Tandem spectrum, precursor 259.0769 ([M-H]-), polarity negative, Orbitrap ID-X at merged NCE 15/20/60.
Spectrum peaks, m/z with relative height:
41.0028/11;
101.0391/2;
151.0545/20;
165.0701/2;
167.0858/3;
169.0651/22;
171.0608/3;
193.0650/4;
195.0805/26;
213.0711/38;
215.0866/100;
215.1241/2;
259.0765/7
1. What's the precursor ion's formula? C15H12FO3-
2. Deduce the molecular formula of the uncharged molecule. C15H13FO3
3. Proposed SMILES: CC(O)(C(=O)O)c1ccc(-c2ccccc2)c(F)c1
